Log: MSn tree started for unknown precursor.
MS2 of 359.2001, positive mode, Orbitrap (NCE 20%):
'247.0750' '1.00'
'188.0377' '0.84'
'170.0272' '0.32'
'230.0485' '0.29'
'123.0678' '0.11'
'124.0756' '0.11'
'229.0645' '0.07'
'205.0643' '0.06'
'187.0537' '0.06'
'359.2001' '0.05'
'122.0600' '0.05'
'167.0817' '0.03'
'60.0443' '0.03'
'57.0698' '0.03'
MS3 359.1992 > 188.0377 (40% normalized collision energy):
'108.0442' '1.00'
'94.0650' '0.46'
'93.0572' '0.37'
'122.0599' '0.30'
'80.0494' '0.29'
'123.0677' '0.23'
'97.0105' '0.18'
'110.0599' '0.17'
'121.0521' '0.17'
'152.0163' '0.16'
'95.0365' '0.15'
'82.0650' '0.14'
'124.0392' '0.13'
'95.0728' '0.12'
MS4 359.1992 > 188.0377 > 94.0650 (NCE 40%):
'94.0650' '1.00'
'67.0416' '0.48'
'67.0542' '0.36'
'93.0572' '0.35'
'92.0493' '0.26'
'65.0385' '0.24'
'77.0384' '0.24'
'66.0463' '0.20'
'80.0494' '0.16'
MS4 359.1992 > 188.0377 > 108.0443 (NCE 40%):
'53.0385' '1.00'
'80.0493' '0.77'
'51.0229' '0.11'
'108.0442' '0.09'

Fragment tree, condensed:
C17H31N2O4S+ -(C10H21NO)-> C7H10NO3S+ -(CH2O3S)-> C6H8N+
C17H31N2O4S+ -(C10H21NO)-> C7H10NO3S+ -(CH4O2S)-> C6H6NO+
Q: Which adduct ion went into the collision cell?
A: [M+H]+
Q: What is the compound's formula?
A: C17H30N2O4S
Q: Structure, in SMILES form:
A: CC(=O)N1CC2(C1)C(C(=O)NC(C)(C)CC(C)(C)C)CCS2(=O)=O
